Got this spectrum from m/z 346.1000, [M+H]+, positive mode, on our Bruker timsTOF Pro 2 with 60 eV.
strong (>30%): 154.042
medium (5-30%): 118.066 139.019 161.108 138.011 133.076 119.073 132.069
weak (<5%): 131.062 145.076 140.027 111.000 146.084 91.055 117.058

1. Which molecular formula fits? C14H20ClN3O3S
2. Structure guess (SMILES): O=S(=O)(N1CCOCC1)N1CCN(c2ccccc2Cl)CC1
